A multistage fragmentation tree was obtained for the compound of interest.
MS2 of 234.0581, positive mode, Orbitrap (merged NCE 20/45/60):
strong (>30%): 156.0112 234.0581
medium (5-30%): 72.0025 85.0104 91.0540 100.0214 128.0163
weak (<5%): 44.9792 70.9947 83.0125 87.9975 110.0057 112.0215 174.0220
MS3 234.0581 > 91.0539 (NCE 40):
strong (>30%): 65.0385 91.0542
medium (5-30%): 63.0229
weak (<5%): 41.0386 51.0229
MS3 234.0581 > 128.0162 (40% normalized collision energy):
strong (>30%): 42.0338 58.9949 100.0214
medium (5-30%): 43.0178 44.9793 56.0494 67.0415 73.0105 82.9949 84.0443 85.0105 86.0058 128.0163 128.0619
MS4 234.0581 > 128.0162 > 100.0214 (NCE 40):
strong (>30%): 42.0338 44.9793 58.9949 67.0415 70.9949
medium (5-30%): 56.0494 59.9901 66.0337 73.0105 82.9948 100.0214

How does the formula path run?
C12H12NO2S+ -(C5H5NO2S)-> C7H7+
C12H12NO2S+ -(C7H6O)-> C5H6NOS+ -(CO)-> C4H6NS+
{"adduct": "[M+H]+", "formula": "C12H11NO2S", "smiles": "Cc1nc(Cc2ccccc2)sc1C(=O)O"}
